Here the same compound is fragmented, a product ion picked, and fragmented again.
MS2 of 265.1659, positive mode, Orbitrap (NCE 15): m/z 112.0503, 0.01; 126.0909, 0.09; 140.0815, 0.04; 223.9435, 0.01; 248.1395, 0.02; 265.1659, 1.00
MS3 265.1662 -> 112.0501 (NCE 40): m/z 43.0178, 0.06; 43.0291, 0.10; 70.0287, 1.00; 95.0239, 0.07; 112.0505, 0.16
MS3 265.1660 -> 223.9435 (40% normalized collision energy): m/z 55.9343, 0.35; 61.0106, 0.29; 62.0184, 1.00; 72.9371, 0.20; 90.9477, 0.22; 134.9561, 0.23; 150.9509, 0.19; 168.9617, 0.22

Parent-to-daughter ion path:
C13H21N4O2+ -(C9H15NO)-> C4H6N3O+
Ion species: [M+H]+
From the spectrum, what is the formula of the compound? C13H20N4O2
Record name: 4-[(4-ethoxypyrimidin-2-yl)amino]cyclohexane-1-carboxamide
Deduced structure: c1cnc(NC2CCC(C(N)=O)CC2)nc1OCC
